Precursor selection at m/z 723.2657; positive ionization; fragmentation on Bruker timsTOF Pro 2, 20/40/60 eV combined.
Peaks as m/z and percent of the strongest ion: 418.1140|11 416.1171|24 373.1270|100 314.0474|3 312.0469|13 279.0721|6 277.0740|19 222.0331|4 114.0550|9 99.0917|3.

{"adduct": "[2M+Na]+", "formula": "C19H18N4O3", "smiles": "CCCNC(=O)c1ccccc1NC(=O)c1cc(-c2ccncc2)on1"}
